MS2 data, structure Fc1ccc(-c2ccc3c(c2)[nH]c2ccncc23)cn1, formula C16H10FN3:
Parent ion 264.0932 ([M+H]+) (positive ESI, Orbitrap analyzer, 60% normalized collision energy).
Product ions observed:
140.0497 2
167.0606 4 C11H7N2+
168.0684 7 C11H8N2+
190.0655 2
210.0716 4
217.0762 6
236.0749 4
237.0825 5
243.0796 3 C16H9N3+
244.0872 39 C16H10N3+
262.0779 4
263.0855 6 C16H10FN3+
264.0933 100 C16H11FN3+
